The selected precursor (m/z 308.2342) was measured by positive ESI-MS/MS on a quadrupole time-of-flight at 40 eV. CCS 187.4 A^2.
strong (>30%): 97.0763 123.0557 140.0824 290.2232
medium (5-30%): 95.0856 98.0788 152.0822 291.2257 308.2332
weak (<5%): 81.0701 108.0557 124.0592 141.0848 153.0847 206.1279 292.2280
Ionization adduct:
[M+H]+
Monoisotopic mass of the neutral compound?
307.2260
Elemental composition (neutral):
C17H29N3O2
Which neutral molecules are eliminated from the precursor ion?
H2O (water) to 290.2232
Assigned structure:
Cc1cc(C(=O)NCC2(O)CCC(C(C)(C)C)CC2)n(C)n1
